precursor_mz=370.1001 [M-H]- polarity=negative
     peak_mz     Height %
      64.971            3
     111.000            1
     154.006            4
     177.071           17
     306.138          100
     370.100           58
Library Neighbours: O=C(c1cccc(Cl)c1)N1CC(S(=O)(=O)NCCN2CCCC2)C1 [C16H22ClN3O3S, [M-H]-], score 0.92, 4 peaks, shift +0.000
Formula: C16H22ClN3O3S
Smiles: N1(C)CCC(NS(=O)(=O)C2CN(C(=O)c3cccc(Cl)c3)C2)CC1
Instrument: Bruker timsTOF Pro 2
Collision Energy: 20 eV
Ccs: 191.7
